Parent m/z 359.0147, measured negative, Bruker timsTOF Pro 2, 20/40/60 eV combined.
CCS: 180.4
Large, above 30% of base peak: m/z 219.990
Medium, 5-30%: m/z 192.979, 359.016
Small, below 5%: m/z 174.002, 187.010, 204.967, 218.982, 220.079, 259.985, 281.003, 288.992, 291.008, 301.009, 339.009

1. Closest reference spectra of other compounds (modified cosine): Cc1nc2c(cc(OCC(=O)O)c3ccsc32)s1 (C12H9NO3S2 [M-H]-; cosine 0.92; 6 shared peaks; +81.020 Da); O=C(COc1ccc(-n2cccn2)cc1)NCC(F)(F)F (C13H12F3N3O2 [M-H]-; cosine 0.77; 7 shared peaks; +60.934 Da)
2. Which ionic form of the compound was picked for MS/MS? [M-H]-
3. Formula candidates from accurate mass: C8H11ClF2N6O4S (+0.2 ppm), C14H11F3N2O2S2 (+1.6 ppm), C22H4F4O (+6.0 ppm); 169 CHNOPSFCl formulas within 10 ppm
4. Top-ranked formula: C14H11F3N2O2S2
5. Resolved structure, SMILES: Cc1nc2c(cc(OCC(=O)NCC(F)(F)F)c3ccsc32)s1
